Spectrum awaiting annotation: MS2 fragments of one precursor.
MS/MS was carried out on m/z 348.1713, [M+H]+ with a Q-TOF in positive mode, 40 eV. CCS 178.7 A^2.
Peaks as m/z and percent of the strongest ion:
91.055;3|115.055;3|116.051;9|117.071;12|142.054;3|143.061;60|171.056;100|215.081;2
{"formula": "C21H21N3O2", "smiles": "O=C(c1cccc(-n2cccn2)c1)N1CCOC(Cc2ccccc2)C1"}
